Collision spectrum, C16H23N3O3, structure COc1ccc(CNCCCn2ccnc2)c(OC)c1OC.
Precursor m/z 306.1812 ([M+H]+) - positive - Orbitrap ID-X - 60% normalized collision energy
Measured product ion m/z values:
166.062 100
136.051 23
181.086 13
91.054 9
151.039 5
165.054 4
123.080 3
135.044 3
